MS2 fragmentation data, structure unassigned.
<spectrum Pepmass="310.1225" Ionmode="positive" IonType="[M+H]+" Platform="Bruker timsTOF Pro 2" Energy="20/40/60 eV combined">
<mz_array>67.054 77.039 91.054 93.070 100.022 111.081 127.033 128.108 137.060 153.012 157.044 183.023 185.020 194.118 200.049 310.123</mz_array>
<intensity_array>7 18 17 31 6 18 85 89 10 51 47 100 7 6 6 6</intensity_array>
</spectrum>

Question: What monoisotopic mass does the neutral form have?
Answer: 309.1147
Question: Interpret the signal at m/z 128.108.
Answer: C7H14NO+
Question: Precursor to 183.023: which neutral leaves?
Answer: C7H13NO
Question: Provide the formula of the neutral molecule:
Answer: C14H19N3O3S
Question: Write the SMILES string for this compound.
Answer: n1c(NC(=O)NC2CC(CO)C3CC23)sc2c1CCOC2
